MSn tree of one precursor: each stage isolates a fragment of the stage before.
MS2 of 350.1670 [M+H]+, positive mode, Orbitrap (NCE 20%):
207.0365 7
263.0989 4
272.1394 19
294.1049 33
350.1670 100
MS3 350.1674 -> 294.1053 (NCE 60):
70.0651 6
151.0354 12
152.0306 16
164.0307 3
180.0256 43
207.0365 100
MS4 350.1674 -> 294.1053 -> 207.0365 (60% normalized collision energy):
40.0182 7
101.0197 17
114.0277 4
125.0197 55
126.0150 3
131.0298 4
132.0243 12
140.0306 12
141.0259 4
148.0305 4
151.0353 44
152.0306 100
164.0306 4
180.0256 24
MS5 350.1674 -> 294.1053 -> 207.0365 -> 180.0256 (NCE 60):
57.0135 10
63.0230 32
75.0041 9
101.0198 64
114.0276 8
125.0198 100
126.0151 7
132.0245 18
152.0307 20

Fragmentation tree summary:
C18H22F2N3O2+ -(C4H8)-> C14H14F2N3O2+ -(C4H9NO)-> C10H5F2N2O+ -(CHN)-> C9H4F2NO+
Best-fit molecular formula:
C18H21F2N3O2
Give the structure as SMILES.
CC1(O)CN(C(=O)c2cn(C(C)(C)C)nc2-c2ccc(F)cc2F)C1
